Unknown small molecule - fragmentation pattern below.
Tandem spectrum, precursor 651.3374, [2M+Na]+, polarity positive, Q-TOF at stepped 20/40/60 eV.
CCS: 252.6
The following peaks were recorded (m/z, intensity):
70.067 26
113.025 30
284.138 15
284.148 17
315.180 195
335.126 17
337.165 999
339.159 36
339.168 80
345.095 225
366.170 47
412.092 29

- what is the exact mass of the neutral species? 314.1743
- Calculated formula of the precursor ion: C34H44N8NaO4+
- Top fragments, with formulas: 337.165 C17H22N4NaO2+
- Composition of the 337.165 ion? C17H22N4NaO2+
- Candidate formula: C17H22N4O2
- Number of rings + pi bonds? 9
- Detected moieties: amide, alcohol, benzene ring
- Candidate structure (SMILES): CC1(CNC(=O)c2cnn(-c3ccccc3)n2)CCCCC1O
- Which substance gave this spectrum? N-[(2-hydroxy-1-methylcyclohexyl)methyl]-2-phenyl-2H-1,2,3-triazole-4-carboxamide
